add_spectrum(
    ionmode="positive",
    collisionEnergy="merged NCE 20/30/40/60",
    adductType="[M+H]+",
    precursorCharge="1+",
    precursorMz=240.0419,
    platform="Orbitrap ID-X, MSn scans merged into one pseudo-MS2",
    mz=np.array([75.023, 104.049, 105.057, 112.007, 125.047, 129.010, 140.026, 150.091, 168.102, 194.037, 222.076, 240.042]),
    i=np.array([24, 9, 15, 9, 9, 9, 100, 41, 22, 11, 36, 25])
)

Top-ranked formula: C11H10ClNO3. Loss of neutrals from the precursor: CH2O2 (formic acid (or H2O + CO)) to 194.037. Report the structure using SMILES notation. O=C(O)C1CC(=O)N(c2cccc(Cl)c2)C1. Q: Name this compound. 1-(3-chlorophenyl)-5-oxopyrrolidine-3-carboxylic acid.
